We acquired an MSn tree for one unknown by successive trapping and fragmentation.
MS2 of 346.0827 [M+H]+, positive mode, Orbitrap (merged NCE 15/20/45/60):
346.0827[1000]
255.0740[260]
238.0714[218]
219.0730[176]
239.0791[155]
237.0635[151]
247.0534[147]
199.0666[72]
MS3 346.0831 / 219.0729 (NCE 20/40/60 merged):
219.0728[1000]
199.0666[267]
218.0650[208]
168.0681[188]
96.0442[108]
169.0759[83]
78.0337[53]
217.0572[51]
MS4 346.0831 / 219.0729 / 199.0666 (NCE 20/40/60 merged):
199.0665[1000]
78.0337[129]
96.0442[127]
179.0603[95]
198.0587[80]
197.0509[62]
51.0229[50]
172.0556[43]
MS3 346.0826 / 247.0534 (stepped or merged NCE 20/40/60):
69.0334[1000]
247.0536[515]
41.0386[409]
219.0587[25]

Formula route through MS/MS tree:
C14H15F3N3O2S+, minus C2H6FNO2S gives C12H9F2N2+, minus FH gives C12H8FN2+
C14H15F3N3O2S+, minus C2H4F3N gives C12H11N2O2S+
1. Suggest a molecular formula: C14H14F3N3O2S
2. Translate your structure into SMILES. CN(C)S(=O)(=O)c1ccc(Nc2cccc(C(F)(F)F)c2)nc1
